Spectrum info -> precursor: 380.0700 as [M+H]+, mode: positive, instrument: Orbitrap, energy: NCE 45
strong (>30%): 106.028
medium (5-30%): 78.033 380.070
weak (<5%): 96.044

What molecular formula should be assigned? C19H13N3O4S
Molecular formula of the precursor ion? C19H14N3O4S+
Putative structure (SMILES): O=C(Oc1ccc(NC2=NS(=O)(=O)c3ccccc32)cc1)c1cccnc1
